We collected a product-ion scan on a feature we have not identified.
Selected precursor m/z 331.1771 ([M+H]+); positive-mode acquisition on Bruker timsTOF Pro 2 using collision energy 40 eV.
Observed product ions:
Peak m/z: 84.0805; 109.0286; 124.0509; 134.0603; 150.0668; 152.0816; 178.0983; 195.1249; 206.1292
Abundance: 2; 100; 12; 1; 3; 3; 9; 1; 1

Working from [M+H]+: M = 331.1771 - 1.0073 = 330.1698 Da.
38 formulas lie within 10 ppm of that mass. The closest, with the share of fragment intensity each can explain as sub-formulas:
C10H22N10OS -0.2 ppm, 100%
C14H23FN4O4 -1.5 ppm, 100%
C17H22N4O3 +1.9 ppm, 100%
C15H27N2O4P -3.1 ppm, 100%
C12H23ClN8O +4.5 ppm, 100%
Both C17H22N4O3 and C10H22N10OS annotate the same product ions, yet the formula is C17H22N4O3 (+1.9 ppm, RDBE 9).
Consistent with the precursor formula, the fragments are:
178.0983 C9H12N3O+, loss of C8H11NO2
152.0816 C7H10N3O+, loss of C10H13NO2
124.0509 C5H6N3O+, loss of C12H17NO2
109.0286 C6H5O2+, loss of C11H18N4O
Give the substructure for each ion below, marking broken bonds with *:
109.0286 *C(=O)c1ccoc1C
Our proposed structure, CCOc1cc(N2CCC(NC(=O)c3ccoc3C)CC2)ncn1, matches the formula C17H22N4O3.
